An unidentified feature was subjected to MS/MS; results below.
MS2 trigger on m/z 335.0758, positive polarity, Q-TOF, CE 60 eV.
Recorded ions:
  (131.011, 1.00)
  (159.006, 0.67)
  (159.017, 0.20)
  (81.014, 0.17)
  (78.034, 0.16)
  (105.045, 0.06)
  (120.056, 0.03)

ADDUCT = [M+H]+
FORMULA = C15H9F3N4O2
SMILES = O=C(NCc1nc(-c2ccccn2)no1)c1cc(F)c(F)c(F)c1
NAME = 3,4,5-trifluoro-N-{[3-(pyridin-2-yl)-1,2,4-oxadiazol-5-yl]methyl}benzamide
